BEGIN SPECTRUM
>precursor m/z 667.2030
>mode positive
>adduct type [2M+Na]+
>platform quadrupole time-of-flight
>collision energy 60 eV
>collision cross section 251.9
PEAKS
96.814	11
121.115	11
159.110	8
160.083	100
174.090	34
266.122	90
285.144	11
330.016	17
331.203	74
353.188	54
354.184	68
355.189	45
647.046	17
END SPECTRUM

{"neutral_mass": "322.1066", "formula": "C17H14N4O3", "precursor_ion": "C34H28N8NaO6+", "groups": "aniline nitrogen; benzene ring", "smiles": "Cn1c(=O)oc2ccc(NCc3noc(-c4ccccc4)n3)cc21", "name": "3-methyl-5-{[(5-phenyl-1,2,4-oxadiazol-3-yl)methyl]amino}-2,3-dihydro-1,3-benzoxazol-2-one"}
